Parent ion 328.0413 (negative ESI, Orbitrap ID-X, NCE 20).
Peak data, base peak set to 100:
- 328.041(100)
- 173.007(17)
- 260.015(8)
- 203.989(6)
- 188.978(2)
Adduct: [M-H]-
Neutral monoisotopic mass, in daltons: 329.0489
Chemical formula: C14H16ClNO4S
Please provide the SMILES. Cc1c(Cl)cccc1S(=O)(=O)NCCC(O)c1ccco1
